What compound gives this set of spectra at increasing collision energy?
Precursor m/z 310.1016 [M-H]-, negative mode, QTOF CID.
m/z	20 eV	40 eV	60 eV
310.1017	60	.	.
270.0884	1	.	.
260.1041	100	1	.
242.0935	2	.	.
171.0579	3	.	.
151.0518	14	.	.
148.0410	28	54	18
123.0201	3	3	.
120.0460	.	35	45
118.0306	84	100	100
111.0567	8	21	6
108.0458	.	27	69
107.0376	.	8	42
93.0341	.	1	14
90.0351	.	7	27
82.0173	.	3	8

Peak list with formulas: 260.1041 C13H14N3O3-, 151.0518 C7H7N2O2-, 120.0460 C7H6NO-, 111.0567 C5H7N2O-, 108.0458 C6H6NO-, 107.0376 C6H5NO-, 93.0341 C6H5O-, 90.0351 C6H4N-
What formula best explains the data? C14H15F2N3O3
Which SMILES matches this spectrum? CCn1cc(OCC(=O)Nc2ccccc2OC(F)F)cn1
